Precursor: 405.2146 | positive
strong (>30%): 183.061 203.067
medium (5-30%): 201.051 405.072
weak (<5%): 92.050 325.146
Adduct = [M+H]+
Formula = C26H26F2N2
Name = flunarizine
Smiles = Fc1ccc(C(c2ccc(F)cc2)N2CCN(CC=Cc3ccccc3)CC2)cc1
Instrument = Orbitrap ID-X
Collision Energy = NCE 20/30/60 merged
